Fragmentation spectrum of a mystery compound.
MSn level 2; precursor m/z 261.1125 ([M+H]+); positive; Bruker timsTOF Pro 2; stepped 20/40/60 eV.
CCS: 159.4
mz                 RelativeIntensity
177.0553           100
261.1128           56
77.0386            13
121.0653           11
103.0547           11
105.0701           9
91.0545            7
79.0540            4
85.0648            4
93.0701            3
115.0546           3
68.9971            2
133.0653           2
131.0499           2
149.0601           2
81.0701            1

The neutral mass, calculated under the [M+H]+ assumption, is 261.1125 - 1.0073 = 260.1052 Da.
Candidate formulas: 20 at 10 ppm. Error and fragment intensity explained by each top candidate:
C6H18FN4O4P +1.0 ppm, 91%
C15H16O4 +1.4 ppm, 98%
C13H18F2OS +2.2 ppm, 93%
C9H17N4O3P +5.4 ppm, 96%
C8H13FN6O3 +7.3 ppm, 99%
Equal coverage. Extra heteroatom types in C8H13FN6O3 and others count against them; C15H16O4 stands (+1.4 ppm, RDBE 8).
Going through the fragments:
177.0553 C10H9O3+, loss of C5H8O
103.0547 C8H7+, loss of C7H10O4
85.0648 C5H9O+, loss of C10H8O3
77.0386 C6H5+, loss of C9H12O4; phenyl
Matched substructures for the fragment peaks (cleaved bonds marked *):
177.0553 *Oc1ccc2c(C)cc(=O)oc2c1
85.0648 *CC1CCCO1
Our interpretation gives 4-methyl-7-[(oxolan-2-yl)methoxy]-2H-chromen-2-one (C15H16O4): Cc1cc(=O)oc2cc(OCC3CCCO3)ccc12
